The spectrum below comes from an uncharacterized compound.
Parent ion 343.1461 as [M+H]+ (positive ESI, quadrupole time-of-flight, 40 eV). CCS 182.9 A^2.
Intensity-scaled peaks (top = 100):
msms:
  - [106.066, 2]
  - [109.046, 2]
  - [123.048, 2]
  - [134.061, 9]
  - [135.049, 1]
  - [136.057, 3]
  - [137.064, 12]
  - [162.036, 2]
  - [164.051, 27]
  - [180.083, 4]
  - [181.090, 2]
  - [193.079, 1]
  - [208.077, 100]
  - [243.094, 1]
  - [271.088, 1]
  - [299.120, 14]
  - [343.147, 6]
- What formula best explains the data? C19H19FN2O3
- Structure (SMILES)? O=C(c1ccc(N2CCOCC2)c(F)c1)N1CCOc2ccccc21
